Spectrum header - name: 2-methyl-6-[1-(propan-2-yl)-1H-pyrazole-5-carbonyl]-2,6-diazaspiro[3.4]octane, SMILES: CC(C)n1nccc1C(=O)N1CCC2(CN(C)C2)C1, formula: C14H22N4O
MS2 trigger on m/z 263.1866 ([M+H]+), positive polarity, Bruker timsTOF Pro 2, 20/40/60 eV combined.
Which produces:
# +++, above 30% of base peak
95.024 [C4H3N2O+]	263.187 [C14H23N4O+]
# ++, 5-30%
96.081 [C6H10N+]	110.097 [C7H12N+]	137.071 [C7H9N2O+]	178.098 [C9H12N3O+]	221.140 [C11H17N4O+]
# +, below 5%
84.081 [C5H10N+]	220.145 [C12H18N3O+]
